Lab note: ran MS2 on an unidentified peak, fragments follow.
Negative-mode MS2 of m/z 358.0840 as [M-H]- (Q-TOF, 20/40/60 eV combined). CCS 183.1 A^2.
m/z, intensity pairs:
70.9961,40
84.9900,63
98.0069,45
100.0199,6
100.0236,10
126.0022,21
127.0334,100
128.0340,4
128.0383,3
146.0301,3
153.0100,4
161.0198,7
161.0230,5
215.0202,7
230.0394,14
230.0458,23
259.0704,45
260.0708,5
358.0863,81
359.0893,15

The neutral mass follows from [M-H]- as 358.0840 + 1.0073 = 359.0913 Da.
108 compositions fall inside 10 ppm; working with C15H16F3N3O2S (-0.7 ppm; RDBE 8).
Which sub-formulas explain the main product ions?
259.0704 C11H10F3N2O2-, loss of C4H5NS
127.0334 C5H7N2S-, loss of C10H8F3NO2
126.0022 C5H4NOS-, loss of C10H11F3N2O
98.0069 C4H4NS-, loss of C11H11F3N2O2
84.9900 CF3O-, loss of C14H15N3OS
Product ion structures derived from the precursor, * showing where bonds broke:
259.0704 *CNC(=O)NC(C)c1ccc(OC(F)(F)F)cc1
127.0334 *NCc1scnc1C
98.0069 *c1scnc1C
84.9900 *OC(F)(F)F
Compound: Cc1ncsc1CNC(=O)NC(C)c1ccc(OC(F)(F)F)cc1; Formula: C15H16F3N3O2S
